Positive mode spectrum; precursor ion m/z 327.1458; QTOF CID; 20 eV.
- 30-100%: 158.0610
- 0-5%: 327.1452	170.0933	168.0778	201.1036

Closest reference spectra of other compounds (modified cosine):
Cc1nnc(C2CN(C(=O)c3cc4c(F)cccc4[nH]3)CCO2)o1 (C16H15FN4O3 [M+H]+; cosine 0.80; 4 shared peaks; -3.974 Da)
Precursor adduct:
[M+H]+
Formula:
C17H18N4O3
Fragmentation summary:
170.0933 C7H12N3O2+; 158.0610 C10H8NO+
Assign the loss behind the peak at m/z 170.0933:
C10H7NO
What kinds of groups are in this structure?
amide; benzene ring; indole; morpholine
Proposed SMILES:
Cc1ccc2cc(C(=O)N3CCOC(c4nnc(C)o4)C3)[nH]c2c1
